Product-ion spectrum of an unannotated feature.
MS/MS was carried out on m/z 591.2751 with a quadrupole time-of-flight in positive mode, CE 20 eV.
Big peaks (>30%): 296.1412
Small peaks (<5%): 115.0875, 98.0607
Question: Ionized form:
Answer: [2M+H]+
Question: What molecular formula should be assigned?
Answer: C14H18FN3O3
Question: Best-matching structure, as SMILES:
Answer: COc1cc(F)cc(CNC(=O)NC2CC(=O)N(C)C2)c1
